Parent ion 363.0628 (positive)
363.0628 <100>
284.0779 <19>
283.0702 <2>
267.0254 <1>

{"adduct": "[M+H]+", "formula": "C17H15FN2O2S2", "smiles": "CS(=O)(=O)Nc1ccc(-c2csc(Cc3ccc(F)cc3)n2)cc1", "instrument": "Orbitrap ID-X", "collision_energy": "20% (normalized)"}
